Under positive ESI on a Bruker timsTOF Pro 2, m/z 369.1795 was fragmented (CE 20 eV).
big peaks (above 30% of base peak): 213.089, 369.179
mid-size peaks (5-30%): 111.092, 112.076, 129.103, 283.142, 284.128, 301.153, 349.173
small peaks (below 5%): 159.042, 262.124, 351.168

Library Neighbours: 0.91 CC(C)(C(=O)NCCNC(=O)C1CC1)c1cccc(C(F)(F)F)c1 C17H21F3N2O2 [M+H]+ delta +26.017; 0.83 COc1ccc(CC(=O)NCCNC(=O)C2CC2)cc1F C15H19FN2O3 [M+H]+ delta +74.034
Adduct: [M+H]+
Neutral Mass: 368.1712
Formula: C19H23F3N2O2
Smiles: O=C(NCCNC(=O)C1(c2cccc(C(F)(F)F)c2)CCCC1)C1CC1
